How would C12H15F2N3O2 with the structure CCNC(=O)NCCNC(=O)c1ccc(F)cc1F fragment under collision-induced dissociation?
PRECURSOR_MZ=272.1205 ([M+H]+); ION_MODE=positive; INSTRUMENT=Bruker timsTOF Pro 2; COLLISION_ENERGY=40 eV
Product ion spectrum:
mz,intensity
113.0196,7
141.0149,100
184.0574,26
